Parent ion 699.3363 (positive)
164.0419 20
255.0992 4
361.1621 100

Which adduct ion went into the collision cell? [2M+Na]+
If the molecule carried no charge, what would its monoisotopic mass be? 338.1743
Anyone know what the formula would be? C19H22N4O2
Which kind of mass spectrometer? Bruker timsTOF Pro 2
Collision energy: 20/40/60 eV combined
CCS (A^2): 252.0
